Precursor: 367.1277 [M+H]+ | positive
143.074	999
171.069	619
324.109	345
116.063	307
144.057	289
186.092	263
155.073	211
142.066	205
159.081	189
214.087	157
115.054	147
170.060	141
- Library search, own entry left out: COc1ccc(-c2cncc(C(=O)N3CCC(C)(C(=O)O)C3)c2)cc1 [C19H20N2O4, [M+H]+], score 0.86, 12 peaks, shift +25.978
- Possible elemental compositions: C18H17F3N2O3 (+3.5 ppm), C16H22N4O2S2 (+5.5 ppm), C21H22N2S2 (-5.5 ppm), C21H14N6O (-6.8 ppm), C23H17F3O (-7.4 ppm); 117 CHNOPSFCl formulas within 10 ppm
- Formula: C18H17F3N2O3
- Best-matching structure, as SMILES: COc1ccc(-c2cncc(C(=O)N3CCC(O)(C(F)(F)F)C3)c2)cc1
- MS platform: Bruker timsTOF Pro 2
- Which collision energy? 60 eV
- Collision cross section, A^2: 189.1
